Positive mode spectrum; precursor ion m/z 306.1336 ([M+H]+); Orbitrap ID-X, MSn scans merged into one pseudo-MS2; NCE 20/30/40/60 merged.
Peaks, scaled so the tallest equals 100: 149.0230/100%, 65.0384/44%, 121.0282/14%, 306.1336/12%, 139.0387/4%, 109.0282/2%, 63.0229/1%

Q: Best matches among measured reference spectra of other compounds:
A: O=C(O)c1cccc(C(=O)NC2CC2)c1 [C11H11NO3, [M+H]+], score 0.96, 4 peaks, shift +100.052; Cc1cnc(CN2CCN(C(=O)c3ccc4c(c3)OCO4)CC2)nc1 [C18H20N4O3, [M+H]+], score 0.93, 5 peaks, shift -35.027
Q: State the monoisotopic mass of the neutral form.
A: 305.1263
Q: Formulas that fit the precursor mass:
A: C16H19NO5 (0.0 ppm), C7H21F2N7S2 (-1.5 ppm), C9H19N7O3S (-2.2 ppm), C11H22F3NO3S (-3.0 ppm), C17H15N5O (-4.4 ppm); 16 CHNOPSFCl formulas within 5 ppm
Q: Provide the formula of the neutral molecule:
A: C16H19NO5
Q: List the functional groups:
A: ester; amide; benzene ring; piperidine
Q: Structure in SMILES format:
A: c12cc(C(=O)N3CCC(C(=O)OCC)CC3)ccc1OCO2
